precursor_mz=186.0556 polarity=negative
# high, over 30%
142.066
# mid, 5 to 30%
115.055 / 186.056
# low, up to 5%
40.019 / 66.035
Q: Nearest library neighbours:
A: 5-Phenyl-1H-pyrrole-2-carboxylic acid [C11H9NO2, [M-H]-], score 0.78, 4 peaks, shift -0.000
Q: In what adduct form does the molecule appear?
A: [M-H]-
Q: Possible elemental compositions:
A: C6H10ClN5 (+2.2 ppm), C11H9NO2 (-2.4 ppm), C6H9F4NO (+4.5 ppm)
Q: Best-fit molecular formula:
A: C11H9NO2
Q: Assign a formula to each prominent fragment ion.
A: 142.066 C10H8N-
Q: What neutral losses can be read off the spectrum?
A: CO2 (carbon dioxide) to 142.066
Q: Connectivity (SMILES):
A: O=C(O)c1[nH]ccc1-c1ccccc1
Q: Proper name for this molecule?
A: 3-Phenyl-1H-pyrrole-2-carboxylic acid
Q: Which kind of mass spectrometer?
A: Orbitrap ID-X, MSn scans merged into one pseudo-MS2
Q: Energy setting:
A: NCE 15/20/40/60 merged
